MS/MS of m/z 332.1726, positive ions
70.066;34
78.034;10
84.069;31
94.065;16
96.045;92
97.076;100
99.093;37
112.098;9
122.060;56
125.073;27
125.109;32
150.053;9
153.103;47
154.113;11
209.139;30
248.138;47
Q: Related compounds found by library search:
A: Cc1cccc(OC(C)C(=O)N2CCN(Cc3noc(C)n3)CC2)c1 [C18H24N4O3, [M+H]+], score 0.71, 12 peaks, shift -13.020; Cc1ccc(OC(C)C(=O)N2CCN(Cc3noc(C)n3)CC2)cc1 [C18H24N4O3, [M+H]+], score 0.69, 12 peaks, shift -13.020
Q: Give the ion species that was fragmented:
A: [M+H]+
Q: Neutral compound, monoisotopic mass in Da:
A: 331.1644
Q: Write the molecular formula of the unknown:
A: C16H21N5O3
Q: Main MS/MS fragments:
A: 153.103 C8H13N2O+, 125.109 C7H13N2+, 122.060 C7H8NO+, 99.093 C5H11N2+, 97.076 C5H9N2+, 96.045 C5H6NO+, 84.069 C4H8N2+, 70.066 C4H8N+
Q: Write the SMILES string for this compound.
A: Cc1nc(CN2CCN(C(=O)C(C)Oc3cccnc3)CC2)no1
Q: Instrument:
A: Bruker timsTOF Pro 2
Q: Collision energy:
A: 40 eV
Q: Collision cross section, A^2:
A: 170.6
